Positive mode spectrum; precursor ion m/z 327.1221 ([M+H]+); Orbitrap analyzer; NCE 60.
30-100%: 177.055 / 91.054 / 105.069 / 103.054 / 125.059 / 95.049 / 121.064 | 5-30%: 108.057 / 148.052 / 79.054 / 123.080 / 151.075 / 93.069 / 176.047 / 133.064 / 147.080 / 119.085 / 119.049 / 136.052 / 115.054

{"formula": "C19H18O5", "smiles": "COc1cccc(OCCOc2ccc3c(C)cc(=O)oc3c2)c1"}
